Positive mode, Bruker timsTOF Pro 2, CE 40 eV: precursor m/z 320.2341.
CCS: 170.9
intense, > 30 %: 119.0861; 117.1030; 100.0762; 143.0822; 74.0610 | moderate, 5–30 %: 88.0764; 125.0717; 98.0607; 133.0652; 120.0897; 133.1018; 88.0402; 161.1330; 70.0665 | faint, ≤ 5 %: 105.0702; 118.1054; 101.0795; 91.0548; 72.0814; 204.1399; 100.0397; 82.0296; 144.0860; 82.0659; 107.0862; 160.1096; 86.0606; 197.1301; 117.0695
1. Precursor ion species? [M+H]+
2. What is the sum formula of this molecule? C18H29N3O2
3. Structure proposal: Cc1ccc(C(C)(C)CNC(=O)N2CCOC(CN)C2)c(C)c1
4. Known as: 2-(aminomethyl)-N-[2-(2,4-dimethylphenyl)-2-methylpropyl]morpholine-4-carboxamide
